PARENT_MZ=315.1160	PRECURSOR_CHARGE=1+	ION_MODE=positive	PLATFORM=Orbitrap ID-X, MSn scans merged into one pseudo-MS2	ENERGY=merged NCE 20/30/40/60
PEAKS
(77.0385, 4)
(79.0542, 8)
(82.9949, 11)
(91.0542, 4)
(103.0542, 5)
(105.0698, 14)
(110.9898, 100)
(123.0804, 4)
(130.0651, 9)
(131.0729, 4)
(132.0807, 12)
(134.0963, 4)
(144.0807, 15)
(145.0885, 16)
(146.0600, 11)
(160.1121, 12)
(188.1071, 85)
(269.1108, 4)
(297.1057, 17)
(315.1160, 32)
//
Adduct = [M+H]+
Formula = C17H18N2O2S
Fragments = 297.1057 C17H17N2OS+; 188.1071 C12H14NO+; 110.9898 C5H3OS+
Rdbe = 10
Smiles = Cc1cc(C)cc(N2CCC(NC(=O)c3cccs3)C2=O)c1
Name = N-[1-(3,5-dimethylphenyl)-2-oxopyrrolidin-3-yl]thiophene-2-carboxamide
